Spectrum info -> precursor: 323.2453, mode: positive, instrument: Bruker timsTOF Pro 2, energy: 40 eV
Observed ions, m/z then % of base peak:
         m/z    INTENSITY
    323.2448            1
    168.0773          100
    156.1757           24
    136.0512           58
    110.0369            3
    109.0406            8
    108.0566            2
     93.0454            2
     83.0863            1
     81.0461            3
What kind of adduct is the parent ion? [M+H]+
Neutral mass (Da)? 322.2369
The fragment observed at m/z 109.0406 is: C5H5N2O+
Best-fit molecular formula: C17H30N4O2
Substructures: methoxy, urea, pyrazole
Tentative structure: C(COC)n1cc(NC(=O)N2CCCC(C(C)(C)C)CC2)cn1
What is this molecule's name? 4-tert-butyl-N-[1-(2-methoxyethyl)-1H-pyrazol-4-yl]azepane-1-carboxamide
